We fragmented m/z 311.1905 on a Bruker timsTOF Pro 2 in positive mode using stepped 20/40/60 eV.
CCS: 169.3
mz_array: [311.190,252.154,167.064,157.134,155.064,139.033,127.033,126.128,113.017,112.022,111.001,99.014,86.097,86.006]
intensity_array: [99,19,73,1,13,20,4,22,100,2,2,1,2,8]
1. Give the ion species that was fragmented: [M+H]+
2. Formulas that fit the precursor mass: C15H26N4OS (+1.6 ppm), C11H26N4O6 (-6.5 ppm), C17H27ClN2O (+6.6 ppm), C8H23FN10S (+6.6 ppm); 19 CHNOPSFCl formulas within 10 ppm
3. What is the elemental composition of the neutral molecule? C15H26N4OS
4. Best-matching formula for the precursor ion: C15H27N4OS+
5. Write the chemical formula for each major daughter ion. 252.154 C13H22N3S+, 167.064 C8H11N2S+, 139.033 C6H7N2S+, 126.128 C8H16N+, 113.017 C4H5N2S+
6. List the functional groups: amide; secondary amine; piperidine; thiazole
7. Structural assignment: CNC(=O)C(CC(C)C)NC1CCN(c2nccs2)CC1
